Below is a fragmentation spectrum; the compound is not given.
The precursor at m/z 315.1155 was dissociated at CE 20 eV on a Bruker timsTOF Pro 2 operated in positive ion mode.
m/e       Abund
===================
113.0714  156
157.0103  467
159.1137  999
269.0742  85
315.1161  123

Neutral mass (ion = [M+H]+): 315.1155 - 1.0073 = 314.1082 Da.
52 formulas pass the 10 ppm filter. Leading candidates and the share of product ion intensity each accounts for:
C9H22N4O4S2 -0.1 ppm, 100%
C14H16F2N2O4 +1.3 ppm, 100%
C17H18N2O2S -2.1 ppm, 100%
C10H15FN8OS +2.8 ppm, 100%
C17H15FN2O3 +4.9 ppm, 100%
Coverage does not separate C14H16F2N2O4 from C9H22N4O4S2; the formula is C14H16F2N2O4 (+1.3 ppm, RDBE 7).
Peak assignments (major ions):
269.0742 C12H11F2N2O3+, loss of ethanol (C2H6O)
159.1137 C7H15N2O2+, loss of C7H2F2O2
157.0103 C7H3F2O2+, loss of C7H14N2O2
113.0714 C5H9N2O+, loss of C9H8F2O3
Output: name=ethyl 4-(2,4-difluoro-6-hydroxybenzoyl)piperazine-1-carboxylate; formula=C14H16F2N2O4; smiles=CCOC(=O)N1CCN(C(=O)c2c(O)cc(F)cc2F)CC1
